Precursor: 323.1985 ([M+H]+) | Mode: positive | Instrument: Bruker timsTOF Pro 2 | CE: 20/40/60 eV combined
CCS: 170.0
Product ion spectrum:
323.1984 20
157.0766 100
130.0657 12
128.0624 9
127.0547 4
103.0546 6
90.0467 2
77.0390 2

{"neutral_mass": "322.1906", "precursor_ion": "C18H23N6+", "diagnostic_ions": "77.0390 = phenyl", "formula": "C18H22N6", "rdbe": "11", "smiles": "CCc1nc2n(n1)CC(NCc1ccc(-n3cccn3)cc1)CC2"}
